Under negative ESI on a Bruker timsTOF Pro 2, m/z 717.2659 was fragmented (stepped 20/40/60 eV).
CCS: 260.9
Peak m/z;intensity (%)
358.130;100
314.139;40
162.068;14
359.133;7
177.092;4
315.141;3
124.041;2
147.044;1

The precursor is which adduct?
[2M-H]-
Neutral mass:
359.1369
Which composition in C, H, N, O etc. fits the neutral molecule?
C19H21NO6
functional_groups:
carboxylic acid; amide; methoxy; benzene ring; furan
Structure, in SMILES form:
O(C)c1cc2c(cc1OC)C(CC(=O)O)N(C(=O)c1ccoc1C)CC2
Compound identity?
2-[6,7-dimethoxy-2-(2-methylfuran-3-carbonyl)-1,2,3,4-tetrahydroisoquinolin-1-yl]acetic acid
